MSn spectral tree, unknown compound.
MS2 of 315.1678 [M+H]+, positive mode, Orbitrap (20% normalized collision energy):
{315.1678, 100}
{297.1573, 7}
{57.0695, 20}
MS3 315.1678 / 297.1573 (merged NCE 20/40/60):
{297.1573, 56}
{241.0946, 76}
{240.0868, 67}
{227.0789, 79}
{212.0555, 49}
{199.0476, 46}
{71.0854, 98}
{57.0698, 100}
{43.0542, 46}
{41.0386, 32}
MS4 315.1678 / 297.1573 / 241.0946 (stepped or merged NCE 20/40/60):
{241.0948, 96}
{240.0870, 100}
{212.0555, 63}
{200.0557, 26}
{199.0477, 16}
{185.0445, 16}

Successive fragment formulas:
C16H22F3N2O+, minus H2O gives C16H20F3N2+, minus C4H8 gives C12H12F3N2+
- Candidate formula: C16H21F3N2O
- Resolved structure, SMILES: CC(C)(C)C(=O)Nc1cc(C(F)(F)F)ccc1N1CCCC1
- Putative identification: 2,2-dimethyl-N-[2-(1-pyrrolidinyl)-5-(trifluoromethyl)phenyl]propanamide
